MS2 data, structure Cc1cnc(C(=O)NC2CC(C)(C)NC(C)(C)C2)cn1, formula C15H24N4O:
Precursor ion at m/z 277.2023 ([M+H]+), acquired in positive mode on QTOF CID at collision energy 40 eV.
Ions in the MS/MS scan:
93.045:999[C5H5N2+] 121.040:544[C6H5N2O+] 204.114:459[C11H14N3O+] 186.103:414[C11H12N3+] 123.117:270[C9H15+] 81.070:268[C6H9+] 187.088:69[C11H11N2O+] 95.086:51[C7H11+]
Collision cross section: 167.2
